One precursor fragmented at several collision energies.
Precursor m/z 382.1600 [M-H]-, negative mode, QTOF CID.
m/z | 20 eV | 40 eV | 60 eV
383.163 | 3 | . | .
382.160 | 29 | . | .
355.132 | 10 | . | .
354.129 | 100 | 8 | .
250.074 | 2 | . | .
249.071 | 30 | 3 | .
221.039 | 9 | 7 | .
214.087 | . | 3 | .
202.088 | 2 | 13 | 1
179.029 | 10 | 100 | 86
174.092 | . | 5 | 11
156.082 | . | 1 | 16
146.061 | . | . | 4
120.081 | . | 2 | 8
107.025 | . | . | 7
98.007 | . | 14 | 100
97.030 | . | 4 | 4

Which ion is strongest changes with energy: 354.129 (C19H20N3O2S-) at the low end, 98.007 (C4H4NS-) at the high end.
1. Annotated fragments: 354.129 C19H20N3O2S-, 202.088 C12H12NO2-, 179.029 C8H7N2OS-, 174.092 C11H12NO-, 156.082 C11H10N-, 98.007 C4H4NS-
2. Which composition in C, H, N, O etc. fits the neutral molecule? C21H25N3O2S
3. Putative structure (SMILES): Cc1csc(C2(NC(=O)C3CC(=O)N(c4cccc(C)c4C)C3)CCC2)n1
4. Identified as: 1-(2,3-dimethylphenyl)-N-[1-(4-methyl-1,3-thiazol-2-yl)cyclobutyl]-5-oxopyrrolidine-3-carboxamide
